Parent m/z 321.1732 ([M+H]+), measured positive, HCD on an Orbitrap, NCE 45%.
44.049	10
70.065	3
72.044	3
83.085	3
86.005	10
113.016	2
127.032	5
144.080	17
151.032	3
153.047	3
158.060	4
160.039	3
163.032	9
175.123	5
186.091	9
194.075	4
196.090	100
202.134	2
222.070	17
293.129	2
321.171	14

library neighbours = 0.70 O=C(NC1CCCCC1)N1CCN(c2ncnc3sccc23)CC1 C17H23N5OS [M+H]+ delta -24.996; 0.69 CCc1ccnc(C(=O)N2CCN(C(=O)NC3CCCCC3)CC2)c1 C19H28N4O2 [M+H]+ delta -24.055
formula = C16H24N4OS
fragments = 222.070 C10H12N3OS+, 196.090 C9H14N3S+, 194.075 C9H12N3S+, 175.123 C11H15N2+, 163.032 C8H7N2S+, 127.032 C5H7N2S+, 86.005 C3H4NS+, 44.049 C2H6N+
smiles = O=C(NC1CCCCC1)N1CC2CN(c3nccs3)CC2C1
